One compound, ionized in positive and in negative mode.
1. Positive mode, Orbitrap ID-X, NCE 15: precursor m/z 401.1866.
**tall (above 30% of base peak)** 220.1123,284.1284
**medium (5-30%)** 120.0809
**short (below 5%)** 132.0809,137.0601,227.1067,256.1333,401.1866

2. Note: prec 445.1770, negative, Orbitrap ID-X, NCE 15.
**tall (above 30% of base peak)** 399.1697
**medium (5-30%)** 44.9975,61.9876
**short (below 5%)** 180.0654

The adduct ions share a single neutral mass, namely 400.1793 from 401.1866 as [M+H]+, 400.1788 from 445.1770 as [M+HCOO]-.
1. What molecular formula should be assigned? C25H24N2O3
2. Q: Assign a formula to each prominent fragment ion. from the [M+H]+ precursor, 284.1284 C17H18NO3+; 256.1333 C16H18NO2+; 220.1123 C16H14N+; 132.0809 C9H10N+; 120.0809 C8H10N+
3. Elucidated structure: COc1ccc(OCC(=O)NCC(c2ccccc2)c2c[nH]c3ccccc23)cc1
